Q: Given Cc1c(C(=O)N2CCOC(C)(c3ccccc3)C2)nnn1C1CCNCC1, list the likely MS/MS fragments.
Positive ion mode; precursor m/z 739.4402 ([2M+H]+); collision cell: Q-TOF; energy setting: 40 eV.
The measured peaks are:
236.152 4%; 259.145 3%; 287.151 14%; 342.218 5%; 370.224 100%
